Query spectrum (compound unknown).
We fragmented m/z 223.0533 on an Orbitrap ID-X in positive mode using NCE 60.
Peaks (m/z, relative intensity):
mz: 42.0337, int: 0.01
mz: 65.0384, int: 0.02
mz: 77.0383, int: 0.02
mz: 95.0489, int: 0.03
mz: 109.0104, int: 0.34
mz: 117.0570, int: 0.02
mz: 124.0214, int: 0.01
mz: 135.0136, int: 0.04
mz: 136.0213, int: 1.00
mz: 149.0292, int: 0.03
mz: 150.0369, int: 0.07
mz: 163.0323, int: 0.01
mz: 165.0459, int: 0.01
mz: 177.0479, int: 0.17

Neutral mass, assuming [M+H]+: 223.0533 - 1.0073 = 222.0460 Da.
9 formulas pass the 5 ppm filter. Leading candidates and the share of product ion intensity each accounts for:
C10H10N2O2S -1.2 ppm, 99%
C8H12FO4P +1.4 ppm, 4%
C7H8F2N2O4 +3.6 ppm, 4%
Alternative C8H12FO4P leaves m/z 136.0213 unexplained; C10H10N2O2S annotates it as C7H6NS+.
With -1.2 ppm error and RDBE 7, C10H10N2O2S fits the fragments better than the alternatives.
Going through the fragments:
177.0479 C9H9N2S+, loss of formic acid (or H2O + CO) (CH2O2)
136.0213 C7H6NS+, loss of C3H5NO2
135.0136 C7H5NS+, loss of C3H6NO2
Annotated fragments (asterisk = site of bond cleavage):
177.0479 *CN(C)c1nc2ccccc2s1
136.0213 *c1nc2ccccc2s1
135.0136 *c1nc2ccccc2s1
Conclusion: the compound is CN(CC(=O)O)c1nc2ccccc2s1, formula C10H10N2O2S.
